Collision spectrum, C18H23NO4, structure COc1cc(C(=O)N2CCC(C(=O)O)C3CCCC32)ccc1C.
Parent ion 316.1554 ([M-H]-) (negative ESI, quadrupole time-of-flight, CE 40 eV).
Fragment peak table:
(272.1677 100.0)[C17H22NO2-] (121.0661 67.0)[C8H9O-] (256.1345 59.3)[C16H18NO2-] (202.0836 23.7) (106.0418 14.7)[C7H6O-] (316.1511 9.2)
Ion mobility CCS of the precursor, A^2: 187.1
